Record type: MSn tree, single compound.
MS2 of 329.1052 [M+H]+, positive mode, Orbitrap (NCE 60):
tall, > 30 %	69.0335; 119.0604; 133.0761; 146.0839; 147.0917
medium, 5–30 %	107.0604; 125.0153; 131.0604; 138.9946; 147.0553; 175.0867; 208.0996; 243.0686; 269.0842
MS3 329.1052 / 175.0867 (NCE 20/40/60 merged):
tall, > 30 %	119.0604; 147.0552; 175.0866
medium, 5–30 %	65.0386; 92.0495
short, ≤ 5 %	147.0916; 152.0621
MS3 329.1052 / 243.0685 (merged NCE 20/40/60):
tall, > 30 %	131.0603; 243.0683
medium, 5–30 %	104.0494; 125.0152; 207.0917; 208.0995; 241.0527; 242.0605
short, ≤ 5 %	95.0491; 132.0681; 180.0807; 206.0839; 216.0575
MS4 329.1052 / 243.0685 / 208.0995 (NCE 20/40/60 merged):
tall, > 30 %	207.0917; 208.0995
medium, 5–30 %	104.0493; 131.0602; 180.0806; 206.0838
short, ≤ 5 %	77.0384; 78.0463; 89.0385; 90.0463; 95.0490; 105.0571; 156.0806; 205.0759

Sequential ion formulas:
C18H18ClN2O2+, minus C8H7ClO gives C10H11N2O+
C18H18ClN2O2+, minus C4H6O2 gives C14H12ClN2+, minus Cl gives C14H12N2+
Formula	C18H17ClN2O2
Smiles	CC1CC(=O)Nc2ccccc2N1C(=O)Cc1ccc(Cl)cc1
